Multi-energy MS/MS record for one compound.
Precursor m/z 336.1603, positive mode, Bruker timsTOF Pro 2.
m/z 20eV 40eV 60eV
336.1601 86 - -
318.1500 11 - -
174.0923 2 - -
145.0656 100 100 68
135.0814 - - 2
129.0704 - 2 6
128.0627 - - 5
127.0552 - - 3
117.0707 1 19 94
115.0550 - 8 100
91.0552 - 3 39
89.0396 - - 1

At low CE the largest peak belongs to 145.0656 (C10H9O+); by high CE, 115.0550 (C9H7+) is largest.
Adduct	[M+H]+
Fragments	318.1500 C21H20NO2+, 145.0656 C10H9O+, 117.0707 C9H9+, 115.0550 C9H7+, 91.0552 C7H7+
Formula	C21H21NO3
Smiles	O=C(O)C1CN(C(=O)c2ccc3c(c2)CCC3)CC1c1ccccc1
